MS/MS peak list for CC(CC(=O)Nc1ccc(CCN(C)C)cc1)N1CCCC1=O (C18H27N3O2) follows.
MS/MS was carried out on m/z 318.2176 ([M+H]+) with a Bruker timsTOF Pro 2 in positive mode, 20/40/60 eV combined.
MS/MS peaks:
112.076 / 1000 C6H10NO+ | 154.087 / 700 C8H12NO2+ | 318.218 / 222 C18H28N3O2+ | 86.061 / 66 C4H8NO+ | 120.081 / 55 C8H10N+ | 69.034 / 44 C4H5O+ | 84.082 / 40 C5H10N+ | 273.160 / 28 C16H21N2O2+
CCS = 171.8
